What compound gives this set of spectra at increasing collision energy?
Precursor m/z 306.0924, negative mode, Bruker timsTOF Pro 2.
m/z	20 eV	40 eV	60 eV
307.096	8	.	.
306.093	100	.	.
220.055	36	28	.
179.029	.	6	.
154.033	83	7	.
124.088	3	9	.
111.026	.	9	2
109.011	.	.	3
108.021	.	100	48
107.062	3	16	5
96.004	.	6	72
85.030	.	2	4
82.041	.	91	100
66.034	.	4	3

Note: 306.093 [C14H16N3O3S-] is the top peak at low CE, replaced by 82.041 [C3H4N3-] once the energy is high.
Which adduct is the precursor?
[M-H]-
Determine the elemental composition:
C14H17N3O3S
Tentative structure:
CC(C(=O)Nc1ccn(C(C)(C)C(=O)O)n1)c1cccs1
